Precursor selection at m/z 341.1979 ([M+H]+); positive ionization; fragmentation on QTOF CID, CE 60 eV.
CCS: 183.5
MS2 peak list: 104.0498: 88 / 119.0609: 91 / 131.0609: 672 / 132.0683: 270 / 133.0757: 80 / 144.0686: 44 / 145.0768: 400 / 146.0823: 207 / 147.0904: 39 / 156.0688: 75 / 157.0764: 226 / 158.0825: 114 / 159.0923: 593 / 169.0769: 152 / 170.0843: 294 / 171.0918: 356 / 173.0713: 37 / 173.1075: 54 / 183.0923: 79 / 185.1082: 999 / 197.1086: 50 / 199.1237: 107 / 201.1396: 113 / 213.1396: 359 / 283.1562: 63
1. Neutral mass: 340.1899
2. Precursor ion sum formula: C19H25N4O2+
3. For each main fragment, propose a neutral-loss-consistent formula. 213.1396 C14H17N2+, 185.1082 C12H13N2+, 171.0918 C11H11N2+, 170.0843 C11H10N2+, 159.0923 C10H11N2+, 145.0768 C9H9N2+, 132.0683 C8H8N2+, 131.0609 C8H7N2+
4. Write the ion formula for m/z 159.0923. C10H11N2+
5. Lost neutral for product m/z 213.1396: C5H8N2O2
6. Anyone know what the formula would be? C19H24N4O2
7. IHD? 10
8. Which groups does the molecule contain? methoxy, benzene ring, imidazole
9. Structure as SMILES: COCCc1noc(Cn2c(C3CCCCC3)nc3ccccc32)n1
